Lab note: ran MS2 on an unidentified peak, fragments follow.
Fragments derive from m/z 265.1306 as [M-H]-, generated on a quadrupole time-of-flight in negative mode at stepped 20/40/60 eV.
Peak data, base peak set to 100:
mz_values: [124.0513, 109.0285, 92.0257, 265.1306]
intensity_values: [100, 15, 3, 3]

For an [M-H]- ion, the uncharged species has mass 265.1306 + 1.0073 = 266.1379 Da.
formula_candidates=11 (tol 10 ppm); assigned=C12H18N4O3; error=-0.1 ppm; rdbe=6
Here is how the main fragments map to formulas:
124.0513 C5H6N3O-, loss of C7H11NO2
109.0285 C6H5O2-, loss of C6H12N4O
92.0257 C4H2N3-, loss of C8H15NO3
Candidate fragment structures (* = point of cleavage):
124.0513 *Nc1ccnc(OC)n1
92.0257 *Nc1ccnc(*)n1
Structure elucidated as COc1nccc(NC(=O)NCC2CCOCC2)n1; its formula is C12H18N4O3.
